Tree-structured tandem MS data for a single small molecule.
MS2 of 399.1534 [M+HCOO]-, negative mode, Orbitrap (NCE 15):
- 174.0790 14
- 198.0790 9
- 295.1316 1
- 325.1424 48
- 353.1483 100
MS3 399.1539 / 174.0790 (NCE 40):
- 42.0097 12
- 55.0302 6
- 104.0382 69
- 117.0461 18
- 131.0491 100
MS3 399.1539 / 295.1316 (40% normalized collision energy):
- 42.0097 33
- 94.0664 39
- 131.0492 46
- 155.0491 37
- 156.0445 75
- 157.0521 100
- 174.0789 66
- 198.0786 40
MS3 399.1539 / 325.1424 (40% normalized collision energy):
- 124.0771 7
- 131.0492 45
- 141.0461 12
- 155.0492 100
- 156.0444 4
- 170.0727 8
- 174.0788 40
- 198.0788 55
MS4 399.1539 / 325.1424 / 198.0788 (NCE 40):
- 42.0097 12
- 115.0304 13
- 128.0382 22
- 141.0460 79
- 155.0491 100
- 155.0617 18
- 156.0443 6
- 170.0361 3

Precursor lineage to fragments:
C17H19N8O4-, minus C9H11N3O4 gives C8H8N5-
Question: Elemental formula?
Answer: C16H18N8O2
Question: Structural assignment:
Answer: c1ccc(NC(=O)c2cn(CC3(C)COC3)nn2)cc1-c1nnnn1C
